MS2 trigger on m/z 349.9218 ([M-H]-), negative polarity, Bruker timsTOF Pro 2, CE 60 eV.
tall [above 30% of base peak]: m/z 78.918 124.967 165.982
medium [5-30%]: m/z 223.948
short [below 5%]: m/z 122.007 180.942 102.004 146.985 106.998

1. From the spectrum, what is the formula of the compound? C10H5BrF3N3OS
2. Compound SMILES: c1ncc(Br)cc1C(=O)Nc1nc(C(F)(F)F)cs1
